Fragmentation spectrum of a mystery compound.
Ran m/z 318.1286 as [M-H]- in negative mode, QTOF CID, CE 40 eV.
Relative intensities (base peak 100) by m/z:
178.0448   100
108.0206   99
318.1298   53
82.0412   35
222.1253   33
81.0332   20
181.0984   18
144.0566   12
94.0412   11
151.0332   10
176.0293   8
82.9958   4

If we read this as [M-H]-, the neutral should be 318.1286 + 1.0073 = 319.1359 Da.
Accurate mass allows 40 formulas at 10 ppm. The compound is C16H21N3O2S (+1.3 ppm, 8 rings plus double bonds).
Peak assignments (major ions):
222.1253 C11H16N3O2-, loss of C5H4S
178.0448 C8H8N3S-, loss of C8H12O2
144.0566 C8H6N3-, loss of C8H14O2S
108.0206 C4H2N3O-, loss of C12H18OS
94.0412 C4H4N3-, loss of C12H16O2S
82.0412 C3H4N3-, loss of C13H16O2S
81.0332 C5H5O-, loss of C11H15N3OS
Portions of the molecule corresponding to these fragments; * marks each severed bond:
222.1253 *n1nccc1NC(=O)C1CCOC(CC)C1
178.0448 *Nc1ccnn1Cc1ccsc1
108.0206 *C(=O)Nc1ccnn1*
94.0412 *Cn1nccc1N*
Note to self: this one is CCC1CC(C(=O)Nc2ccnn2Cc2ccsc2)CCO1, C16H21N3O2S.
